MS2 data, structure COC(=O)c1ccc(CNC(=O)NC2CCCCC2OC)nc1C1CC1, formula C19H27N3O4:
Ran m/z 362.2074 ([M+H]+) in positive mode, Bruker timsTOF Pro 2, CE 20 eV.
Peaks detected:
233.093 [100] C12H13N2O3+
362.209 [27] C19H28N3O4+
207.114 [22] C11H15N2O2+
130.123 [14] C7H16NO+
Ion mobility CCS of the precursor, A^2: 190.6
